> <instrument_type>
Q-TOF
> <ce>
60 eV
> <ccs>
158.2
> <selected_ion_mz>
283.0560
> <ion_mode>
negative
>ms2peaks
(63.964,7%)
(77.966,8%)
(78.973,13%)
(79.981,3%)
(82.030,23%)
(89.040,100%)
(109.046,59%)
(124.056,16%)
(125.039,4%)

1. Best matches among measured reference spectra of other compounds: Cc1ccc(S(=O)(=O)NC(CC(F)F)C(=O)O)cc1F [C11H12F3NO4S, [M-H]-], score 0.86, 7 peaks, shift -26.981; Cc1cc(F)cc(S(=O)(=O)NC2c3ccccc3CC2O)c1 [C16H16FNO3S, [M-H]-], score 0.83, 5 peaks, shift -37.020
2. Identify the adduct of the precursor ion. [M-H]-
3. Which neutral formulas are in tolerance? C12H13FN2O3S (+0.7 ppm), C14H17ClO2S (-1.8 ppm), C11H12N2O7 (-4.1 ppm); 47 CHNOPSFCl formulas within 10 ppm
4. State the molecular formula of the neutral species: C12H13FN2O3S
5. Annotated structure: Cc1ncoc1CNS(=O)(=O)c1cccc(F)c1C
